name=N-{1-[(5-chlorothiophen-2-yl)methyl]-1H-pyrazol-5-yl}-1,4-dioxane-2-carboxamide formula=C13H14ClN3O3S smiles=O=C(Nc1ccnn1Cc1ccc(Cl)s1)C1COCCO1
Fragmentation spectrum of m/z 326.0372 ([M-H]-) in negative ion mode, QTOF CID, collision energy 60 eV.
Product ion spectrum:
82.042 <100%> <C3H4N3->; 92.025 <9%> <C4H2N3->; 108.021 <99%> <C4H2N3O->; 108.057 <7%> <C5H6N3->; 109.000 <8%>; 110.007 <14%>; 110.991 <17%>; 120.999 <16%>; 152.046 <57%> <C6H6N3O2->; 171.011 <7%>; 174.014 <30%> <C8H4N3S->; 176.029 <8%> <C8H6N3S->
